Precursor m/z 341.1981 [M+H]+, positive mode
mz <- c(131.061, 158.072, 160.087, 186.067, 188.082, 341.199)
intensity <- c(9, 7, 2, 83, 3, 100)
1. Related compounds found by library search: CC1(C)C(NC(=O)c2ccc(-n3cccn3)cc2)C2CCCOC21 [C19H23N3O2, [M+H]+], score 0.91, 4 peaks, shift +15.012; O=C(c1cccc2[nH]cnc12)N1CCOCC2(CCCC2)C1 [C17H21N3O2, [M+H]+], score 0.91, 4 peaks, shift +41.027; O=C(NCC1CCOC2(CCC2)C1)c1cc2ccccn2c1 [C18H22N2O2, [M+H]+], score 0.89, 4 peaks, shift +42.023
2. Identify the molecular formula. C19H24N4O2
3. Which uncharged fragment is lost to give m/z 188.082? C9H15NO
4. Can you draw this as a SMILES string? CNc1ncnc2cc(C(=O)N3CCCC4(CCCOC4)C3)ccc12
5. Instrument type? Bruker timsTOF Pro 2
6. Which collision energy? 40 eV
7. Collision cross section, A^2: 182.3
